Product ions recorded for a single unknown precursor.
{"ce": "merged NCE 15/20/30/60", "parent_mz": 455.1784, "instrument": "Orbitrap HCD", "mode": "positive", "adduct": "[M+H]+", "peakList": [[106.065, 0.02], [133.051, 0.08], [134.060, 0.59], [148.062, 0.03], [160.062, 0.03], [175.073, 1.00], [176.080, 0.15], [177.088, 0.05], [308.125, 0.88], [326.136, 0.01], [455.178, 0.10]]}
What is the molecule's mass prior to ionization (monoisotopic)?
454.1713
Peak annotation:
308.125 C15H14N7O+, 177.088 C7H9N6+, 176.080 C7H8N6+, 175.073 C7H7N6+, 134.060 C8H8NO+
Neutral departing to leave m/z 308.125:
C5H9NO4
Suggest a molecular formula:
C20H22N8O5
Unsaturation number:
14
Class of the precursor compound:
Carboxylic acids and derivatives / Amino acids, peptides, and analogues
Structural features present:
carboxylic acid; amide; aniline nitrogen; benzene ring; pyrimidine
Predicted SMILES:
CN(Cc1cnc2nc(N)nc(N)c2n1)c1ccc(C(=O)NC(CCC(=O)O)C(=O)O)cc1
Which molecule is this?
methotrexate
